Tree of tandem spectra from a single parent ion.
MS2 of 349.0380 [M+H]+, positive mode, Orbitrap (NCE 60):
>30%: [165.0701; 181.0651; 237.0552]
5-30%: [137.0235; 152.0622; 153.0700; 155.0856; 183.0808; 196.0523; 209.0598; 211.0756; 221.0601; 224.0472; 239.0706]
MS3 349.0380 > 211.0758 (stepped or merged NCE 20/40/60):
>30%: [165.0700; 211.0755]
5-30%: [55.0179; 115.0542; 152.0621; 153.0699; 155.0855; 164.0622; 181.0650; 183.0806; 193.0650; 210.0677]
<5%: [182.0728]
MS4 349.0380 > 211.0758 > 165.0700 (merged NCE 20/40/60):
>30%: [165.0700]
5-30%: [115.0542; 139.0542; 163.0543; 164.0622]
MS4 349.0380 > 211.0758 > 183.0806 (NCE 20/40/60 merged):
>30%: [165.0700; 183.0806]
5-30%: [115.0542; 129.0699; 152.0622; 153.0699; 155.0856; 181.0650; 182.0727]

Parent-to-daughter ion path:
C16H13O7S+ -(C2H2O5S)-> C14H11O2+ -(CH2O2)-> C13H9+
C16H13O7S+ -(C2H2O5S)-> C14H11O2+ -(CO)-> C13H11O+
formula	C16H12O7S
smiles	COc1ccc(-c2coc3cc(O)ccc3c2=O)cc1S(=O)(=O)O
